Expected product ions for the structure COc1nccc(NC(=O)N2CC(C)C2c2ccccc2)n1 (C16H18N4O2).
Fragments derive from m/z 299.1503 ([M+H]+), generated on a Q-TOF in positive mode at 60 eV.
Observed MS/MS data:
91.0547:100[C7H7+] 94.0402:3[C4H4N3+] 95.0243:3[C4H3N2O+] 108.0563:11[C5H6N3+] 109.0401:20[C5H5N2O+] 126.0665:4[C5H8N3O+] 152.0461:8[C6H6N3O2+]
